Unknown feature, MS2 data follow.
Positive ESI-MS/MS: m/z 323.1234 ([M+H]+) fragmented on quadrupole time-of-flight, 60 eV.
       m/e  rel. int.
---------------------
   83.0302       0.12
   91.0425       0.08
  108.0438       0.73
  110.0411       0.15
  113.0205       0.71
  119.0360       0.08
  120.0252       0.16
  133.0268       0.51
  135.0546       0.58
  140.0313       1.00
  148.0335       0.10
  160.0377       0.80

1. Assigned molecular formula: C14H13F3N6
2. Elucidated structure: CCn1cnc2c(NCc3cnccc3C(F)(F)F)ncnc21
